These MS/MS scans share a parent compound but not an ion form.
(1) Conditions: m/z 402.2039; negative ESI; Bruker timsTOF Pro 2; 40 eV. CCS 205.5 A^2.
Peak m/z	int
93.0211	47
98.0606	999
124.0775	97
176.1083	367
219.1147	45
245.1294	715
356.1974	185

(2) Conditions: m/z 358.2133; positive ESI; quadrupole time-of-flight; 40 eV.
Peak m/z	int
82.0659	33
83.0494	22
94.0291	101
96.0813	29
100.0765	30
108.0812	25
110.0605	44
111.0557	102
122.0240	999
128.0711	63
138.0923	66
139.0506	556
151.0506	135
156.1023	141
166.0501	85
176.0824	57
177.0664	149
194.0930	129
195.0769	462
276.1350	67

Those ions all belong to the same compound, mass 357.2057 from 402.2039 as [M+HCOO]-, 357.2060 from 358.2133 as [M+H]+.
1. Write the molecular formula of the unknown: C20H27N3O3
2. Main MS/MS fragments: from the [M+H]+ precursor, 194.0930 C9H12N3O2+; 177.0664 C9H9N2O2+; 151.0506 C7H7N2O2+; 139.0506 C6H7N2O2+; 122.0240 C6H4NO2+
3. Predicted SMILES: O=C(NC1CN(C(=O)c2ccnc(OC3CCCCC3)c2)C1)C1CCC1
